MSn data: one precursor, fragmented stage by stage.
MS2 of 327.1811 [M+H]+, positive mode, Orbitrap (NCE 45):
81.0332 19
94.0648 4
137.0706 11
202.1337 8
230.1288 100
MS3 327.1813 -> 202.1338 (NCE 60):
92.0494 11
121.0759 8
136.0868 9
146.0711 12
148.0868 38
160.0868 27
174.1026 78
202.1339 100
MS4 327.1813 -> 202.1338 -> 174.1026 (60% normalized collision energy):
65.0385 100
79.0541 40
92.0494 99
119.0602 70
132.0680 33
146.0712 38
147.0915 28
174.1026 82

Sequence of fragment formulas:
C18H23N4O2+ -(C6H7NO2)-> C12H16N3+ -(C2H4)-> C10H12N3+
Q: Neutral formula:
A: C18H22N4O2
Q: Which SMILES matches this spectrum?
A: O=C(NCc1ccco1)C1CCCN(c2cc3c(nn2)CCC3)C1
